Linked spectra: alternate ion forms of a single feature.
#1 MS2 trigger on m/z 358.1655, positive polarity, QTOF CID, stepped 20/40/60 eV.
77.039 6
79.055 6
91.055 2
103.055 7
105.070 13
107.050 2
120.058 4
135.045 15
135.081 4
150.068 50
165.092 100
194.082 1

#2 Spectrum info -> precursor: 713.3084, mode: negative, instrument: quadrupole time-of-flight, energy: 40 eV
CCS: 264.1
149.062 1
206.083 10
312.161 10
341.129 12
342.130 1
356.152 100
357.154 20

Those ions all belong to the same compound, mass 357.1582 from 358.1655 as [M+H]+; 357.1578 from 713.3084 as [2M-H]-.
- Identify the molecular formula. C20H23NO5
- Assigned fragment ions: from the [2M-H]- precursor, 356.152 C20H22NO5-; 312.161 C19H22NO3-; 206.083 C11H12NO3-
- Output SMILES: COc1ccc(OC)c(C(C)NC(=O)CCc2ccc(C(=O)O)cc2)c1
